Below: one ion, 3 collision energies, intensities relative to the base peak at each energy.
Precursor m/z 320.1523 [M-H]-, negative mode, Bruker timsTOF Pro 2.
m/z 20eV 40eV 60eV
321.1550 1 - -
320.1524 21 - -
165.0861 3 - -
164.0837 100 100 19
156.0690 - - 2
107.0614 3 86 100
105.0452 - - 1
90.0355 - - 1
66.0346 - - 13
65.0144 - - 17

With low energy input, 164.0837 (C8H10N3O-) is the prominent product ion; with high energy input, 107.0614 (C6H7N2-) is.
Main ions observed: 164.0837 C8H10N3O-, 107.0614 C6H7N2-, 66.0346 C4H4N-, 65.0144 C3HN2-
So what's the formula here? C18H19N5O
Which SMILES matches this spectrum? CN(Cc1cc(-c2ccccc2)[nH]n1)C(=O)c1cc(C2CC2)[nH]n1
